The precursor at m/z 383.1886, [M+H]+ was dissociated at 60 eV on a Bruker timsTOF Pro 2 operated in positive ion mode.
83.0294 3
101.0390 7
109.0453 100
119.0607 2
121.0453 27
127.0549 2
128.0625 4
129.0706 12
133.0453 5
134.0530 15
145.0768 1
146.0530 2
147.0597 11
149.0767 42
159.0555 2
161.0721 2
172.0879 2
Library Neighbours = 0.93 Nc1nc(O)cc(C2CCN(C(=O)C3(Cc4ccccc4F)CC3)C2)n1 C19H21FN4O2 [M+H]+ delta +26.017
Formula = C21H23FN4O2
Fragments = 149.0767 C10H10F+, 121.0453 C8H6F+, 109.0453 C7H6F+
Rdbe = 12
Name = 2-{4-[1-(3-fluorophenyl)cyclobutanecarbonyl]piperazin-1-yl}pyridine-3-carboxamide
Smiles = NC(=O)c1cccnc1N1CCN(C(=O)C2(c3cccc(F)c3)CCC2)CC1
